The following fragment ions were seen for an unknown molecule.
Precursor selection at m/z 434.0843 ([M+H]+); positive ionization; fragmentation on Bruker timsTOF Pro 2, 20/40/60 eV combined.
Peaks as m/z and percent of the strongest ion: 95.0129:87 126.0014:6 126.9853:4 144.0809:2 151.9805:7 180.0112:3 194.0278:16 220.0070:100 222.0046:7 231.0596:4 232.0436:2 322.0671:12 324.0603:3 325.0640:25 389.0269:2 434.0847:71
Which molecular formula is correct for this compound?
C19H19N3O5S2
Top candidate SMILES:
S(=O)(=O)(c1ccc(C)c(NC(=O)c2ccc(NC(=O)c3ccco3)s2)c1)N(C)C
